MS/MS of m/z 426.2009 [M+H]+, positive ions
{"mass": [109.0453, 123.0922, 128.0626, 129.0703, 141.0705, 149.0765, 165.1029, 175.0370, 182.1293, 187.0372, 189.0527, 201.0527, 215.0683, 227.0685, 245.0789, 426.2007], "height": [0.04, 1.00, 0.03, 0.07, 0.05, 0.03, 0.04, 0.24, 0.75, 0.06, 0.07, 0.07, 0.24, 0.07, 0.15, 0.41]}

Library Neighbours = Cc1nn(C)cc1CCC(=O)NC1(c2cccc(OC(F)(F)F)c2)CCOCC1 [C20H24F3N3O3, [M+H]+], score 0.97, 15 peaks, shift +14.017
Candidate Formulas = C18H33ClF5NS (-1.4 ppm), C21H26F3N3O3 (+2.3 ppm), C17H33Cl2N5O3 (-5.7 ppm), C21H29ClF5N (+6.5 ppm), C11H30ClF2N9O2S (+8.6 ppm); 118 CHNOPSFCl formulas within 10 ppm
Formula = C21H26F3N3O3
Fragments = 245.0789 C12H12F3O2+; 227.0685 C12H10F3O+; 215.0683 C11H10F3O+; 201.0527 C10H8F3O+; 189.0527 C9H8F3O+; 182.1293 C9H16N3O+; 175.0370 C8H6F3O+; 123.0922 C7H11N2+
Smiles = c1(C(C)CC(=O)NC2(c3cccc(OC(F)(F)F)c3)CCOCC2)c(C)n[nH]c1C
Instrument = Bruker timsTOF Pro 2
Collision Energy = stepped 20/40/60 eV
Ccs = 191.3
